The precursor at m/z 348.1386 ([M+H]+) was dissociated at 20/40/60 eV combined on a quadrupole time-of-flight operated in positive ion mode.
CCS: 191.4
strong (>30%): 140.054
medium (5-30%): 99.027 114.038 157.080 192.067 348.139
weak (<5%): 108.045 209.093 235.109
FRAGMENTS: 209.093 C10H13N2O3+, 192.067 C10H10NO3+, 157.080 C7H13N2S+, 140.054 C7H10NS+, 114.038 C5H8NS+
FORMULA: C17H21N3O3S
GROUPS: amide; phenol; benzene ring; thiazole
SMILES: CCC(=O)Nc1ccc(O)c(C(=O)NC(C)c2sc(C)nc2C)c1
NAME: N-[1-(2,4-dimethyl-1,3-thiazol-5-yl)ethyl]-2-hydroxy-5-propanamidobenzamide
